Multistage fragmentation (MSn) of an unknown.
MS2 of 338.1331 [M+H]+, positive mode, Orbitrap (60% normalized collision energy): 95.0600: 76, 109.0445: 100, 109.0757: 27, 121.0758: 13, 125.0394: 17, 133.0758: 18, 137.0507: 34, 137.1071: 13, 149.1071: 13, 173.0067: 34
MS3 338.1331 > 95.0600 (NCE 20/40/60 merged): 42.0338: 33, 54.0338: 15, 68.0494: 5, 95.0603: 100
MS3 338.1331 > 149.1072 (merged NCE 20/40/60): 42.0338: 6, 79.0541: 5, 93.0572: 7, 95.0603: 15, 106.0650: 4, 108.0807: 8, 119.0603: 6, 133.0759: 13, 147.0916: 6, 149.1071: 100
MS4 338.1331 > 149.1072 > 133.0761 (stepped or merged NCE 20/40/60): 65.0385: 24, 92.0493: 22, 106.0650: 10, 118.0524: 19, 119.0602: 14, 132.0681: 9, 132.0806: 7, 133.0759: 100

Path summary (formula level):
C16H21FN3O2S+ -(C11H14FNO2S)-> C5H7N2+
C16H21FN3O2S+ -(C7H8FNO2S)-> C9H13N2+ -(CH4)-> C8H9N2+
FORMULA	C16H20FN3O2S
SMILES	C1CC(c2cnn(C)c2)CN(S(=O)(=O)c2ccc(F)cc2C)C1
